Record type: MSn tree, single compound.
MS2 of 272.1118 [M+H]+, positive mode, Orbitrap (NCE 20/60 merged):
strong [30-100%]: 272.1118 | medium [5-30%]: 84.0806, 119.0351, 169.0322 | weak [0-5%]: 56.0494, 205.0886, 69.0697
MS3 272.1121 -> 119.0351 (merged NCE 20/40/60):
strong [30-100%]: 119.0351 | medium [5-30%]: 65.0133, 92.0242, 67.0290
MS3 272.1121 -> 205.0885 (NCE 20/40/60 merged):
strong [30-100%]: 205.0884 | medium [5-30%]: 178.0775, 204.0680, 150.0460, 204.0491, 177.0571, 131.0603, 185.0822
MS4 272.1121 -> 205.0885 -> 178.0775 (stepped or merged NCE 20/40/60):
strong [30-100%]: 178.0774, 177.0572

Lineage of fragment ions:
C11H13F3N5+ -(C6H10F3N)-> C5H3N4+
Question: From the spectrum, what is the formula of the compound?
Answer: C11H12F3N5
Question: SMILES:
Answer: FC(F)(F)c1nc(N2CCCCC2)c2[nH]cnc2n1
